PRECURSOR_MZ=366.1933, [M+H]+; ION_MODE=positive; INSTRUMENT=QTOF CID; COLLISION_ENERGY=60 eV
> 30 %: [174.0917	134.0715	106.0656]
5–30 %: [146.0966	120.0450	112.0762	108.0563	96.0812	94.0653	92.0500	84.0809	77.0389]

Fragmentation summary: 174.0917 C11H12NO+; 134.0715 C7H8N3+; 108.0563 C5H6N3+; 106.0656 C7H8N+; 96.0812 C6H10N+; 94.0653 C6H8N+; 92.0500 C6H6N+; 84.0809 C5H10N+. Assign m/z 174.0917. C11H12NO+. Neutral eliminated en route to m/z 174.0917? C9H12N4O. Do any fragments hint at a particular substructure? 84.0809 = tetrahydropyridinium (piperidine type); 77.0389 = phenyl. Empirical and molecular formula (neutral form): C20H23N5O2. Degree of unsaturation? 12. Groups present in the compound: amide, tertiary amine, benzene ring, piperidine, pyrazole. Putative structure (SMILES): Cn1cc(-c2cc(CN3CCCC(C(=O)Nc4ccccc4)C3)on2)cn1. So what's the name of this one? 1-{[3-(1-methyl-1H-pyrazol-4-yl)-1,2-oxazol-5-yl]methyl}-N-phenylpiperidine-3-carboxamide.
